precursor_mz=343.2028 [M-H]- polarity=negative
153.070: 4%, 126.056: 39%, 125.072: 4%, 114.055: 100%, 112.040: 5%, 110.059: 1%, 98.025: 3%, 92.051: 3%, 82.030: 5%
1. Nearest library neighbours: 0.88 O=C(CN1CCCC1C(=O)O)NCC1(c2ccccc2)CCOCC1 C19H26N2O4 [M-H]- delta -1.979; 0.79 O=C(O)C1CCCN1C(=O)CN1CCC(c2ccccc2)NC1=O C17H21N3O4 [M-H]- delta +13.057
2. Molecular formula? C20H28N2O3
3. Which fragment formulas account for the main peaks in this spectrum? 126.056 C6H8NO2-; 125.072 C6H9N2O-; 114.055 C5H8NO2-; 112.040 C5H6NO2-; 82.030 C4H4NO-
4. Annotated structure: C1CCN(CC(=O)NCC2(c3ccccc3)CCCCC2)C1C(=O)O
5. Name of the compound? (2R)-1-({[(1-phenylcyclohexyl)methyl]carbamoyl}methyl)pyrrolidine-2-carboxylic acid
6. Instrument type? Bruker timsTOF Pro 2
7. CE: 60 eV
8. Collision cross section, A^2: 187.1
